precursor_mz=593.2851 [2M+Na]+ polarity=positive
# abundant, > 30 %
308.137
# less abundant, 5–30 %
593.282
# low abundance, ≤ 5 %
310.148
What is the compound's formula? C16H19N3O2
Which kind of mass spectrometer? Bruker timsTOF Pro 2
CE: 20 eV
Collision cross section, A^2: 244.7
